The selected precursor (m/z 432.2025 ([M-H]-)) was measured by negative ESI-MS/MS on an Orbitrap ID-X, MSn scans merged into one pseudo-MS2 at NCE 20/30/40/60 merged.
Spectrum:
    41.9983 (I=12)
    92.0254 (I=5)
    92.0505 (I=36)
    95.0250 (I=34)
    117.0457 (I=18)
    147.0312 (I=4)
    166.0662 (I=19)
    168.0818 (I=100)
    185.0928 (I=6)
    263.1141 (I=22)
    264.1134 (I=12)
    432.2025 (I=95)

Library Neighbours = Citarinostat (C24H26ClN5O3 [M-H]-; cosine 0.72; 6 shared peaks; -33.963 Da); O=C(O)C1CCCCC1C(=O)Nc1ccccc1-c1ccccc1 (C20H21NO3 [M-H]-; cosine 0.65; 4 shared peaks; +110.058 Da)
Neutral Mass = 433.2114
Candidate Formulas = C17H38ClFN3O2PS (+0.7 ppm), C24H32FNO3S (+2.5 ppm), C24H27N5O3 (-3.7 ppm); 57 CHNOPSFCl formulas within 5 ppm
Formula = C24H27N5O3
Class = Organoheterocyclic compounds > Diazines > Pyrimidines and pyrimidine derivatives
Smiles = O=C(CCCCCCNC(=O)c1cnc(N(c2ccccc2)c2ccccc2)nc1)NO
